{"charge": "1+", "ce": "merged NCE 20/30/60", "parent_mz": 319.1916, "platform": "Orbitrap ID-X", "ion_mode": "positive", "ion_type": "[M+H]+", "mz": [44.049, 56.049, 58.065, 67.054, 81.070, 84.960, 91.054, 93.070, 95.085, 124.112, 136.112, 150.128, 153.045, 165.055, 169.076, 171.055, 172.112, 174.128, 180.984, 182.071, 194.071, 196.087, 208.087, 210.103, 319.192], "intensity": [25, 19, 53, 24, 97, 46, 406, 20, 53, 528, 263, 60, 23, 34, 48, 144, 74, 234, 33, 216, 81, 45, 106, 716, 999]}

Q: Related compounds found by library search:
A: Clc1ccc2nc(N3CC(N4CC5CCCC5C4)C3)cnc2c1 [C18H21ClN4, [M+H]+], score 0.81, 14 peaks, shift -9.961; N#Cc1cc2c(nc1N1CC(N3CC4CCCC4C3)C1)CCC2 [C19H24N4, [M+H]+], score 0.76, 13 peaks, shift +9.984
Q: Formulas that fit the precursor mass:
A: C16H27FO5 (+0.2 ppm), C20H22N4 (-0.4 ppm), C12H26N6O2S (+1.7 ppm), C17H31FS2 (-2.5 ppm); 10 CHNOPSFCl formulas within 5 ppm
Q: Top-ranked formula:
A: C20H22N4
Q: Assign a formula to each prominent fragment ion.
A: 210.103 C13H12N3+; 124.112 C8H14N+; 91.054 C7H7+
Q: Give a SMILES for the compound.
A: N#Cc1cc(N2CC(N3CC4CCCC4C3)C2)nc2ccccc12
